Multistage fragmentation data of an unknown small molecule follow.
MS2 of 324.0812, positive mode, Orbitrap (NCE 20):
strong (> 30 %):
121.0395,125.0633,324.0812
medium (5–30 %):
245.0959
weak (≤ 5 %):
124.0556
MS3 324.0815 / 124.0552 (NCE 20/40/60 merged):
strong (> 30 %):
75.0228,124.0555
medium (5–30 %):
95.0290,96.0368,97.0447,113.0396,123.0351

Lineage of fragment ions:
C14H15FN3O3S+, minus C7H8N2O3S gives C7H7FN+
What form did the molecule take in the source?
[M+H]+
Elemental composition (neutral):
C14H14FN3O3S
Proposed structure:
CS(=O)(=O)N(CC(=O)Nc1cccnc1)c1cccc(F)c1
Substance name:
2-[3-fluoro(methylsulfonyl)anilino]-N-(3-pyridinyl)acetamide
